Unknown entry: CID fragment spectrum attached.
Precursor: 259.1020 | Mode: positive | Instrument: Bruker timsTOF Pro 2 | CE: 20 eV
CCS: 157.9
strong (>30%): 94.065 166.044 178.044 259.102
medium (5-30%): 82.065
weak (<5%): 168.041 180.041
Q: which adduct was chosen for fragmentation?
[M+H]+
Neutral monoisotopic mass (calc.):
258.0939
Composition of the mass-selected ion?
C13H15N4S+
Top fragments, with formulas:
178.044 C8H8N3S+, 166.044 C7H8N3S+, 94.065 C6H8N+, 82.065 C5H8N+
Assign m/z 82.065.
C5H8N+
The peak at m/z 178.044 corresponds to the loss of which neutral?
C5H7N
Elemental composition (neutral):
C13H14N4S
Compute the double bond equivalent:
9
Predicted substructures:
thiophene; pyrimidine
Proposed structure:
Cc1cc2c(NCCc3ccc[nH]3)ncnc2s1
